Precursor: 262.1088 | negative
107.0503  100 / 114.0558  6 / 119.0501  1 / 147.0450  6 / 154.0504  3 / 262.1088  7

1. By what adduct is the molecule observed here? [M-H]-
2. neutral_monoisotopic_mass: 263.1158
3. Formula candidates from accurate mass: C14H17NO4 (+1.2 ppm), C8H18N5O3P (+5.1 ppm), C12H22FNS2 (-6.4 ppm); 14 CHNOPSFCl formulas within 10 ppm
4. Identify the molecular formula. C14H17NO4
5. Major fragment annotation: 147.0450 C9H7O2-; 114.0558 C5H8NO2-; 107.0503 C7H7O-
6. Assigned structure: Cc1cccc(OCC(=O)N2CCCC2C(=O)O)c1
7. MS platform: Bruker timsTOF Pro 2
8. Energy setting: 20 eV
9. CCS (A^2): 164.0
